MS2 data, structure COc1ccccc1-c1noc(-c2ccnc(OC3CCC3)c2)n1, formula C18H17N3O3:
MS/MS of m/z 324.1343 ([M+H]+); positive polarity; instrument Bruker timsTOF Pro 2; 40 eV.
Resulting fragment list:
> 30 %: m/z 94.029,95.037,122.024
5–30 %: m/z 66.034
≤ 5 %: m/z 77.026,148.064,238.062,270.089
